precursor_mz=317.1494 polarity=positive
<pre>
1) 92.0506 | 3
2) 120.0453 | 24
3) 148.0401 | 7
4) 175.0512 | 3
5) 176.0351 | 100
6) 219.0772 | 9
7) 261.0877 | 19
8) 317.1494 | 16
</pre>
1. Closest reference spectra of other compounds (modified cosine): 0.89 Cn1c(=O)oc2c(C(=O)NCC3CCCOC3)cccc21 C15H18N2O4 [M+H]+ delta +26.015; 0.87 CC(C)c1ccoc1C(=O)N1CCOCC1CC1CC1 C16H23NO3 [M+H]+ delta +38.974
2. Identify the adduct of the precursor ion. [M+H]+
3. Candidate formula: C17H20N2O4
4. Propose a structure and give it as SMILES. C(C1CC1)C1COCCN1C(=O)c1cccc2c1oc(=O)n2C
5. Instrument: Bruker timsTOF Pro 2
6. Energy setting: stepped 20/40/60 eV
7. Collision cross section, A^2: 171.8
